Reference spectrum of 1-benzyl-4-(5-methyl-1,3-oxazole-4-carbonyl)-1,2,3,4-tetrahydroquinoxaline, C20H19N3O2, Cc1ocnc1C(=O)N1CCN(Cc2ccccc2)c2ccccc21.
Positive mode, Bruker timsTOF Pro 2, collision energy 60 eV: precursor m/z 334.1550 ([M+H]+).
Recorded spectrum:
110.025 [1.00] "C5H4NO2+",
223.124 [0.59] "C15H15N2+",
133.077 [0.56] "C8H9N2+",
91.056 [0.29] "C7H7+",
132.069 [0.22] "C8H8N2+",
92.051 [0.18] "C6H6N+",
145.077 [0.15] "C9H9N2+",
210.067 [0.11] "C12H8N3O+",
119.061 [0.11],
131.061 [0.11] "C8H7N2+",
242.094 [0.10] "C13H12N3O2+",
224.083 [0.08] "C13H10N3O+",
116.050 [0.07] "C8H6N+"
CCS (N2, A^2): 176.5
